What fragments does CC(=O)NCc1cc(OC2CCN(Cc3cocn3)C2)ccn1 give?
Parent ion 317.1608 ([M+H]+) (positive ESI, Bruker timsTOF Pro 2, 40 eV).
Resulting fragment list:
68.049[30]
70.065[171]
82.029[388]
108.045[100]
125.072[204]
149.071[55]
151.087[999]
167.082[42]
Collision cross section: 172.2
